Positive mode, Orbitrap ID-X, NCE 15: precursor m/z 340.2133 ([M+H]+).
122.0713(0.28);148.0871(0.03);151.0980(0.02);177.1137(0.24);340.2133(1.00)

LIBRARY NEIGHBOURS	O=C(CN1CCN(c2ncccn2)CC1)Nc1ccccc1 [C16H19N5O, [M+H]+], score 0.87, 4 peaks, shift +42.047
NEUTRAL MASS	339.2059
CANDIDATE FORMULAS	C19H25N5O (+0.3 ppm), C18H29NO5 (+4.3 ppm), C16H31F2NO2S (+4.9 ppm); 11 CHNOPSFCl formulas within 5 ppm
FORMULA	C19H25N5O
FRAGMENTS	177.1137 C9H13N4+; 122.0713 C6H8N3+
SMILES	Cc1cc(C)c(NC(=O)CN2CCN(c3cccnn3)CC2)c(C)c1
